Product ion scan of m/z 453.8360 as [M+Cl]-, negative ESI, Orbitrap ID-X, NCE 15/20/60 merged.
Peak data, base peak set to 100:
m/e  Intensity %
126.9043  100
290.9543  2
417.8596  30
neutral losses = ClH (hydrogen chloride) to 417.8596
formula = C12H7I2N
smiles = Ic1ccc2[nH]c3ccc(I)cc3c2c1
name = 3,6-Diiodo-9H-carbazole
reported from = Kyrtuthrix maculans
